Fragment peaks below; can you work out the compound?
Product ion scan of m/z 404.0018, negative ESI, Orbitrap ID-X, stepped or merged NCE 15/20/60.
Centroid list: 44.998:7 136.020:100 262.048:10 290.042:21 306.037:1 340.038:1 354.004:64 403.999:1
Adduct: [M-H]-
Formula: C16H8F5NO4S
Groups: sulfone, alcohol, nitrile, benzene ring, aryl fluoride
Smiles: OC1c2c(ccc(Oc3cc(F)cc(C#N)c3)c2C(F)F)S(=O)(=O)C1(F)F
Name: HIF-2alpha-IN-1
